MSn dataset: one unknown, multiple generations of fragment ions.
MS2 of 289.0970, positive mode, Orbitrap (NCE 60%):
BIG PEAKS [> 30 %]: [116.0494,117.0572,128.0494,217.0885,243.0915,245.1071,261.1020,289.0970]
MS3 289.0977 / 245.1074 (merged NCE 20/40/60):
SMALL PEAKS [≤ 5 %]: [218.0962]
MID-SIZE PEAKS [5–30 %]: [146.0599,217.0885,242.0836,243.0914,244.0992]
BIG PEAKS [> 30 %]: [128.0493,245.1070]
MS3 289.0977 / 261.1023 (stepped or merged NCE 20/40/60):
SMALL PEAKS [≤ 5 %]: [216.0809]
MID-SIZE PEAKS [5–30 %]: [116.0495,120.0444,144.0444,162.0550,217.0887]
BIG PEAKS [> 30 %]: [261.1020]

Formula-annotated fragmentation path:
C18H13N2O2+, minus CO2 gives C17H13N2+
C18H13N2O2+, minus CO gives C17H13N2O+
Q: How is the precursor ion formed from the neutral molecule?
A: [M+H]+
Q: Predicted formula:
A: C18H12N2O2
Q: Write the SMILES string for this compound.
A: O=C(O)c1cc(-c2c[nH]c3ccccc23)nc2ccccc12
